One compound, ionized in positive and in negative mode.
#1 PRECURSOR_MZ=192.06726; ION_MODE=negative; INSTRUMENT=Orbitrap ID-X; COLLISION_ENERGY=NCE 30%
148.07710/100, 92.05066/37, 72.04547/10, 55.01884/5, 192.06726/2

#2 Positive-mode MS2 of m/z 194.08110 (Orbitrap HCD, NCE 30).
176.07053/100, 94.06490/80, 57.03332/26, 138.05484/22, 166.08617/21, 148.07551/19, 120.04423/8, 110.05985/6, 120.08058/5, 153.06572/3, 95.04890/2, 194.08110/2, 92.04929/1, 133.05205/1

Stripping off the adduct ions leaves 193.0745 from 192.06726 as [M-H]-; 193.0738 from 194.08110 as [M+H]+.
- Formula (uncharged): C10H11NO3
- Note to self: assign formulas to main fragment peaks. from the [M+H]+ precursor, 176.07053 C10H10NO2+, 166.08617 C9H12NO2+, 138.05484 C7H8NO2+, 94.06490 C6H8N+, 57.03332 C3H5O+
- Putative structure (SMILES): CCC(=O)Nc1cccc(C(=O)O)c1
